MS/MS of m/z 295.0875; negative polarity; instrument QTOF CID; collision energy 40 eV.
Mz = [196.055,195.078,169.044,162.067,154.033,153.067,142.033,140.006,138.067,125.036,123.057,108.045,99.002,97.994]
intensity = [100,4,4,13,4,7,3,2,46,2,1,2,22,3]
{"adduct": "[M-H]-", "formula": "C12H16N4O3S", "smiles": "CC(=O)NCC(=O)N1CCCC1C(=O)Nc1nccs1"}
